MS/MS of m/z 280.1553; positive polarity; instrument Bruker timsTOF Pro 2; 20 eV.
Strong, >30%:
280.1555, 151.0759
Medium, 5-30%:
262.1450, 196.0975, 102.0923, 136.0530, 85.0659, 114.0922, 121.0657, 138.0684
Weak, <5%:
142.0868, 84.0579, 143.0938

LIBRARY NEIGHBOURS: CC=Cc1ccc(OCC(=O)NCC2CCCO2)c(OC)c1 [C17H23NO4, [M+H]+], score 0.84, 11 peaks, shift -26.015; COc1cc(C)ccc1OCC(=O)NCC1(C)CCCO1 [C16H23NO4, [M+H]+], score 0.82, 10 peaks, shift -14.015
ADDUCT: [M+H]+
FORMULA: C15H21NO4
PRECURSOR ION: C15H22NO4+
FRAGMENTS: 262.1450 C15H20NO3+, 196.0975 C10H14NO3+, 151.0759 C9H11O2+, 136.0530 C8H8O2+, 121.0657 C8H9O+, 114.0922 C6H12NO+, 102.0923 C5H12NO+, 85.0659 C5H9O+
SMILES: O(C)c1cc(C)ccc1OCC(=O)NCC1CCCO1
